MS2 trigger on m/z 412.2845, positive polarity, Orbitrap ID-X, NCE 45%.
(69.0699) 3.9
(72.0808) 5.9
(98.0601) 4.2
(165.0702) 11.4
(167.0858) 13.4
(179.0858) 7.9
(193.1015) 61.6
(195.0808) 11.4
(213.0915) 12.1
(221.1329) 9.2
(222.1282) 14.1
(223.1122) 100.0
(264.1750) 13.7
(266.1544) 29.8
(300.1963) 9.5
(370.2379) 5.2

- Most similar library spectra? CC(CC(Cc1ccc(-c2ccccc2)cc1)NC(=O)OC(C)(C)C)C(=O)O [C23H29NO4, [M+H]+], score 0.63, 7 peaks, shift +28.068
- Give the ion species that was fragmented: [M+H]+
- State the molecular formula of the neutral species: C26H37NO3
- What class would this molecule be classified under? Diphenylmethanes
- Write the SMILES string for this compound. CC(C)N(CCC(c1ccccc1)c1cc(CO)ccc1OC(=O)C(C)C)C(C)C
- Known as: Fesoterodine
